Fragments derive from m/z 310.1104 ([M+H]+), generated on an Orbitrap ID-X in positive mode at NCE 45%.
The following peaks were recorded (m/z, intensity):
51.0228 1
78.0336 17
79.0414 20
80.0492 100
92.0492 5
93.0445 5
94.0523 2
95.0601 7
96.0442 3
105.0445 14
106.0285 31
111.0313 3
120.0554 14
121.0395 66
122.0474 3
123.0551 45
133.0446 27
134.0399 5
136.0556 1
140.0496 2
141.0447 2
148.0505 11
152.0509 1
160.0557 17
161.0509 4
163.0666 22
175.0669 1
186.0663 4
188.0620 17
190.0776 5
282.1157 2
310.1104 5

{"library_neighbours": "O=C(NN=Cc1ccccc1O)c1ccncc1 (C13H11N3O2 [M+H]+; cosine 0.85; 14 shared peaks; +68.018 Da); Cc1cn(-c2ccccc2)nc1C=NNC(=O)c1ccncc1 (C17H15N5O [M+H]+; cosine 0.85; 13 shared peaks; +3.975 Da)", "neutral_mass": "309.1026", "candidate_formulas": "C10H17ClF5N3 (0.0 ppm), C13H21F2NOS2 (-0.5 ppm), C16H12FN5O (+1.7 ppm), C12H17F2NO6 (+2.4 ppm), C8H19N7O2S2 (-3.4 ppm); 20 CHNOPSFCl formulas within 5 ppm", "formula": "C16H12FN5O", "rdbe": "13", "groups": "amide; benzene ring; pyridine; pyrazole; aryl fluoride", "smiles": "O=C(NN=Cc1cn[nH]c1-c1ccc(F)cc1)c1ccncc1"}
